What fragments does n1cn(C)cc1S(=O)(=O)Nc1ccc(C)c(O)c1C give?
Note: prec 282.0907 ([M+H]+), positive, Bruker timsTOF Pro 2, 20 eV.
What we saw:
> 30 %:
137.0841 [C8H11NO+]
5–30 %:
83.0606 [C4H7N2+],136.0765 [C8H10NO+],282.0906 [C12H16N3O3S+]
CCS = 163.4
